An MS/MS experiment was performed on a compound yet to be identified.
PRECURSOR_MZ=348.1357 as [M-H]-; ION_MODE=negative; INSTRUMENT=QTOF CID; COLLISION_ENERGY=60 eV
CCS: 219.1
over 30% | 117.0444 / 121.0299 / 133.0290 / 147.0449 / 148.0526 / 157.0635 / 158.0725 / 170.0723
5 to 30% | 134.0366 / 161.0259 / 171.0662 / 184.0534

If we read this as [M-H]-, the neutral should be 348.1357 + 1.0073 = 349.1430 Da.
At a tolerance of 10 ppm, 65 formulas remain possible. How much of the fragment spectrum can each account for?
C20H19N3O3 +1.0 ppm, 100%
C13H19N9OS -1.0 ppm, 100%
C17H20FN3O4 -2.3 ppm, 100%
C18H24NO4P -3.8 ppm, 100%
Parsimony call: C20H19N3O3 (+1.0 ppm, RDBE 13) beats C13H19N9OS, which covers the fragments equally but needs more heteroatom kinds.
Fragment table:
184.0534 C10H6N3O-, loss of C10H12O2
170.0723 C10H8N3-, loss of C10H10O3
158.0725 C9H8N3-, loss of C11H10O3
147.0449 C9H7O2-, loss of C11H11N3O
133.0290 C8H5O2-, loss of C12H13N3O
121.0299 C7H5O2-, loss of C13H13N3O
Explained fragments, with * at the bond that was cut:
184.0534 *C(=O)Nc1ccc(-c2c[nH]cn2)cc1
158.0725 *Nc1ccc(-c2c[nH]cn2)cc1
147.0449 *Oc1ccc2c(c1)OCC(*)C2
121.0299 *Oc1cc(OC)ccc1*
Identified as COc1ccc2c(c1)OCC(C(=O)Nc1ccc(-c3c[nH]cn3)cc1)C2 (molecular formula C20H19N3O3).
